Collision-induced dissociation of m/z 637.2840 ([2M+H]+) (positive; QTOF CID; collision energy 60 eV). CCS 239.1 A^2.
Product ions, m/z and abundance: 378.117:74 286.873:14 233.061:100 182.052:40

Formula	C17H19FN2O3
Smiles	O=C(NC1(c2ccc(F)cc2)CCCC1)c1coc(OCC)n1
